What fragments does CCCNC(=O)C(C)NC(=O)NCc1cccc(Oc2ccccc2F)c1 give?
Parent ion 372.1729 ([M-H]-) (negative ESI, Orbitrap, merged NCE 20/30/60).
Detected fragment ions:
| m/z | 相対強度 |
| --- | --- |
| 279.095 | 3 |
| 197.054 | 3 |
| 155.082 | 7 |
| 129.103 | 100 |
| 127.051 | 3 |
| 112.076 | 5 |
| 92.050 | 4 |
